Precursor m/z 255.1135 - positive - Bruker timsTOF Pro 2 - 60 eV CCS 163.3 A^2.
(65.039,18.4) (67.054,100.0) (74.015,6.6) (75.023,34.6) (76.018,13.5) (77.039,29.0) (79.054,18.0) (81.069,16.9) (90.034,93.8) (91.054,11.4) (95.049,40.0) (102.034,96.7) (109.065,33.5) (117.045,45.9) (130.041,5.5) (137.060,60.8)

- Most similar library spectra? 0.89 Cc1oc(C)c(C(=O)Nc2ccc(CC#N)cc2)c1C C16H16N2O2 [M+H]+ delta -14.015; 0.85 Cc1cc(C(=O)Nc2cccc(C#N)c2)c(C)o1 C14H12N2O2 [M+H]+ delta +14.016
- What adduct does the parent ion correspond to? [M+H]+
- Candidate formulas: C15H14N2O2 (+2.7 ppm), C13H19O3P (-3.8 ppm), C10H14F4N2O (+7.9 ppm), C10H20FO4P (-8.3 ppm); 18 CHNOPSFCl formulas within 10 ppm
- Based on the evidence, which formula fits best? C15H14N2O2
- Annotate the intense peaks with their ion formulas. 102.034 C7H4N+, 90.034 C6H4N+, 67.054 C5H7+
- Substructure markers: 77.039 = phenyl
- Report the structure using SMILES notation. Cc1oc(C)c(C(=O)Nc2cccc(C#N)c2)c1C
